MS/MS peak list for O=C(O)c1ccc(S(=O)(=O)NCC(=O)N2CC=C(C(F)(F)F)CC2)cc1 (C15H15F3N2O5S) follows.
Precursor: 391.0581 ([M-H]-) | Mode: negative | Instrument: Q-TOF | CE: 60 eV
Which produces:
low abundance at m/z 63.9630, 121.0281, 139.9928, 184.0768, 203.0745.
less abundant at m/z 77.0399, 90.0346, 92.0504, 93.0344, 130.0470, 156.0122, 166.0666, 167.0726, 182.0609, 183.0689, 187.0796.
abundant at m/z 110.0417, 141.0011.
Ion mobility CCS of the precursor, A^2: 177.8
